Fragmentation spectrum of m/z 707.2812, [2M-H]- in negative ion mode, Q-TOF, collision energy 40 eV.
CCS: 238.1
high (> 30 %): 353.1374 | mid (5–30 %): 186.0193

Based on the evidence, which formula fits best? C17H18N6O3. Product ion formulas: 353.1374 C17H17N6O3-; 186.0193 C10H4NO3-. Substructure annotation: amide; phenol; benzene ring; piperidine. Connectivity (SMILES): O=C(c1cc(-c2cccc(O)c2)on1)N1CCC(Cc2nnn[nH]2)CC1.
